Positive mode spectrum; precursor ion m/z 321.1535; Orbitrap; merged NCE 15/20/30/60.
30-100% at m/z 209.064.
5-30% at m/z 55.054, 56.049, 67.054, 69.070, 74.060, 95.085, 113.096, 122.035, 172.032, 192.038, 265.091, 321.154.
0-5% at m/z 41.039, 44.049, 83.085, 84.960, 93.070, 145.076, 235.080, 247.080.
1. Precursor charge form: [M+H]+
2. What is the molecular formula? C13H19F3N4O2
3. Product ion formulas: 209.064 C6H8F3N4O+; 192.038 C6H5F3N3O+; 95.085 C7H11+
4. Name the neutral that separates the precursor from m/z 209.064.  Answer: C7H12O
5. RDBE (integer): 5
6. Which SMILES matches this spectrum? C1(C)(C)CC(NC(=O)Nc2ccn(CC(F)(F)F)n2)CCO1
7. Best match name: 1-(2,2-dimethyloxan-4-yl)-3-[1-(2,2,2-trifluoroethyl)-1H-pyrazol-3-yl]urea
